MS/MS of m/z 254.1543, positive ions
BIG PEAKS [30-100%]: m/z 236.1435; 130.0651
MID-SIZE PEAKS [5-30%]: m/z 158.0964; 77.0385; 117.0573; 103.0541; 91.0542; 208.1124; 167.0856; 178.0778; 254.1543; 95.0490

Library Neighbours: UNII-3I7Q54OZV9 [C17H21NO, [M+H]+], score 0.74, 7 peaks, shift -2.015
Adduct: [M+H]+
Candidate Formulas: C9H21ClFN5 (+0.3 ppm), C17H19NO (+1.4 ppm), C7H17F2N7O (+3.0 ppm), C14H20FNO2 (-3.1 ppm); 5 CHNOPSFCl formulas within 5 ppm
Formula: C17H19NO
Fragments: 236.1435 C17H18N+; 208.1124 C15H14N+; 158.0964 C11H12N+; 130.0651 C9H8N+; 117.0573 C8H7N+; 103.0541 C8H7+; 91.0542 C7H7+; 77.0385 C6H5+
Diagnostic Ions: 77.0385 = phenyl
Smiles: OC(c1ccccc1)(c1ccccc1)C1CCCN1
Instrument: Orbitrap ID-X, MSn scans merged into one pseudo-MS2
Collision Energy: stepped or merged NCE 15/20/40/60
